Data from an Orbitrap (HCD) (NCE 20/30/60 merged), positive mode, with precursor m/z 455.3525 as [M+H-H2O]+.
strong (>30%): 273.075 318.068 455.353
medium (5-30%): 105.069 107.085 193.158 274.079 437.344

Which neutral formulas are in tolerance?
C30H48O4 (+1.1 ppm), C27H49FO5 (-1.3 ppm), C28H53FS2 (-3.1 ppm), C21H47F3N6S (+4.8 ppm); 18 CHNOPSFCl formulas within 5 ppm
State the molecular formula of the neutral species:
C30H48O4
Key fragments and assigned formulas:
193.158 C13H21O+, 107.085 C8H11+, 105.069 C8H9+
What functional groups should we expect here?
alcohol
Common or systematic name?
Saikogenin A
Elucidated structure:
C12=C3C=CC4C5(C)CCC(O)C(C)(CO)C5CCC4(C)C3(C)CC(O)C1(CO)CCC(C)(C)C2
Usual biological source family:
Apiaceae
